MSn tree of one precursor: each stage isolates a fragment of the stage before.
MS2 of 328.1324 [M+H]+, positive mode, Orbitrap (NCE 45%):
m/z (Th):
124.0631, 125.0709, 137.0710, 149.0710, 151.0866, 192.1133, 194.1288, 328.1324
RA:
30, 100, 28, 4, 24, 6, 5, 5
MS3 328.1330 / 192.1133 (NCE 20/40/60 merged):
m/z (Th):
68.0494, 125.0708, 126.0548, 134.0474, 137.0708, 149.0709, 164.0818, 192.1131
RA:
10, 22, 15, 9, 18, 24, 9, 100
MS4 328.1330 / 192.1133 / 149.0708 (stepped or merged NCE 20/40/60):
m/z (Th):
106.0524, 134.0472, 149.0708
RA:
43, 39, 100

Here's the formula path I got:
C14H22N3O4S+, minus C4H8O3S gives C10H14N3O+, minus C2H5N gives C8H9N2O+
1. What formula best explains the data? C14H21N3O4S
2. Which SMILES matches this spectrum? COc1ccnc(N2CCN(S(=O)(=O)C3CCOC3)CC2)c1
